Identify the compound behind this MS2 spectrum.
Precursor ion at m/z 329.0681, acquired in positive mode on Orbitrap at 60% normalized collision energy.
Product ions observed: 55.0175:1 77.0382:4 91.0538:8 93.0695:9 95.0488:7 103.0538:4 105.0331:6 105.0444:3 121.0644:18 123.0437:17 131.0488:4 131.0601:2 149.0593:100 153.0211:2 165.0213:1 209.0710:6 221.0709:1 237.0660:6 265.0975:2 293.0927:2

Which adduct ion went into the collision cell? [M+H]+. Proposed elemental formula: C17H13ClN2O3. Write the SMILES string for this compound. O=C(Cn1c(Cl)nc2ccccc21)c1ccc2c(c1)OCCO2.
